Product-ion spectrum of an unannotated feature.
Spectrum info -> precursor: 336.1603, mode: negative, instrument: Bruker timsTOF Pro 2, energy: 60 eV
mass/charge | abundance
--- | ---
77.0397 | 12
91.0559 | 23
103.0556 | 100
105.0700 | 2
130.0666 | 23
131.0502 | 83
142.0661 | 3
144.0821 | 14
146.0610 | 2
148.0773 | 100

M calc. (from [M-H]-): 336.1603 + 1.0073 = 337.1676 Da
Elemental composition C21H23NO3 (-0.6 ppm, RDBE 11), picked from 36 formulas within 10 ppm.
Diagnostic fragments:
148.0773 C9H10NO-, loss of C12H12O2
144.0821 C10H10N-, loss of C11H12O3
131.0502 C9H7O-, loss of C12H15NO2
130.0666 C9H8N-, loss of C12H14O3
103.0556 C8H7-, loss of C13H15NO3
91.0559 C7H7-, loss of C14H15NO3
77.0397 C6H5-, loss of C15H17NO3
Annotated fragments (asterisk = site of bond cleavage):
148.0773 *NC(=O)CCc1ccccc1*
144.0821 *NC1(*)CCCc2ccccc21
We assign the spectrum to 2-{2-[(1-methyl-1,2,3,4-tetrahydronaphthalen-1-yl)carbamoyl]ethyl}benzoic acid, formula C21H23NO3, SMILES CC1(NC(=O)CCc2ccccc2C(=O)O)CCCc2ccccc21.
